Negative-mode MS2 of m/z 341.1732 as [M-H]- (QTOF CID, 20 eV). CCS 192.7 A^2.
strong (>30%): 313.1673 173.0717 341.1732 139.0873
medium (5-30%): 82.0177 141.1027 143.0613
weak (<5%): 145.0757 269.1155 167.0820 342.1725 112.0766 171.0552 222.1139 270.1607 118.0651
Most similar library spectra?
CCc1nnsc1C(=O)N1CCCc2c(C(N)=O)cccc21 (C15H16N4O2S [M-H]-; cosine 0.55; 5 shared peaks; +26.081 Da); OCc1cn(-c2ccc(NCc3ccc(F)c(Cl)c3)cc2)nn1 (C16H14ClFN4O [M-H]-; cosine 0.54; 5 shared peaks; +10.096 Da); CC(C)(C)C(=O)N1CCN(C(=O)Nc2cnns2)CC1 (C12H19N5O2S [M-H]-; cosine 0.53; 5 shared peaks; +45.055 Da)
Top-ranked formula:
C17H22N6O2
Annotate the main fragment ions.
313.1673 C17H21N4O2-, 269.1155 C13H13N6O-, 143.0613 C9H7N2-, 141.1027 C7H13N2O-, 139.0873 C7H11N2O-
What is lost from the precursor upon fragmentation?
N2 (nitrogen) to 313.1673
What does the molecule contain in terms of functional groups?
lactam, urea, benzene ring, piperazine
Annotation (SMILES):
c1(Cn2cc(NC(=O)N3CCNC(=O)C3C(C)C)nn2)ccccc1
